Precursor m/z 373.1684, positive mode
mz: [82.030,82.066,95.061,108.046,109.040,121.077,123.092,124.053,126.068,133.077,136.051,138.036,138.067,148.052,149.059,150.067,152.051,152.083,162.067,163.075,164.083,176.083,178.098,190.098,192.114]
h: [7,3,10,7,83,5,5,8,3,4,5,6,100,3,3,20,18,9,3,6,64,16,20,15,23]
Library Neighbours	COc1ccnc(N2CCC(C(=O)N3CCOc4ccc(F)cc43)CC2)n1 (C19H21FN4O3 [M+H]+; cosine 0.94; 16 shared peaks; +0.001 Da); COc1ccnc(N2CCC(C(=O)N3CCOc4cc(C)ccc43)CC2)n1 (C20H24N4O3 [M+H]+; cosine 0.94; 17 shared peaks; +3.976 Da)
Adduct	[M+H]+
Formula	C19H21FN4O3
Smiles	COc1ccnc(N2CCC(C(=O)N3CCOc4cccc(F)c43)CC2)n1
Instrument	Bruker timsTOF Pro 2
Collision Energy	60 eV
Ccs	186.9
